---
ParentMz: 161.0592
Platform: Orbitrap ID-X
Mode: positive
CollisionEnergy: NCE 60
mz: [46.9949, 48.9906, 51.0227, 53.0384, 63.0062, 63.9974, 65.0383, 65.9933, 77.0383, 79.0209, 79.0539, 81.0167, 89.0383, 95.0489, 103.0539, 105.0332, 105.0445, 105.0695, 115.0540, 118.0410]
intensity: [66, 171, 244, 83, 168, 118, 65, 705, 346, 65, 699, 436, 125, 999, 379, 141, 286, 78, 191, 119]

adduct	[M+H-H2O]+
neutral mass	178.0630
precursor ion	C10H9O2+
fragments	118.0410 C8H6O+, 115.0540 C9H7+, 105.0332 C7H5O+, 103.0539 C8H7+, 95.0489 C6H7O+, 89.0383 C7H5+, 79.0539 C6H7+, 77.0383 C6H5+
neutral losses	CH2O2 (formic acid (or H2O + CO)) to 115.0540
diagnostic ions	105.0332 = benzoyl; 77.0383 = phenyl
formula	C10H10O3
rdbe	6
groups	carboxylic acid; benzene ring
smiles	CC1COc2c(C(=O)O)cccc21
